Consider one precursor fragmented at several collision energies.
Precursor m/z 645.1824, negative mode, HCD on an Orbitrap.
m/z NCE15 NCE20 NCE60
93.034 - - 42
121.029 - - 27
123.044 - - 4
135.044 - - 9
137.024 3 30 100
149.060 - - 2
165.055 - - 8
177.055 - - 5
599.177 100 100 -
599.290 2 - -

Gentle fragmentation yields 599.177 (C30H31O13-) as the main ion, while stronger fragmentation makes 137.024 (C7H5O3-) the main ion.
So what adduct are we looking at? [M+HCOO]-. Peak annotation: 599.177 C30H31O13-; 137.024 C7H5O3-; 121.029 C7H5O2-; 93.034 C6H5O-. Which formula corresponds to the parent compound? C30H32O13. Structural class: Lipids and lipid-like molecules / Prenol lipids. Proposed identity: Benzoyloxypaeoniflorin. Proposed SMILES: C1C2(O)OC3OC1(C)C1(OC4OC(COC(=O)c5ccccc5)C(O)C(O)C4O)CC2C31COC(=O)c1ccc(O)cc1.
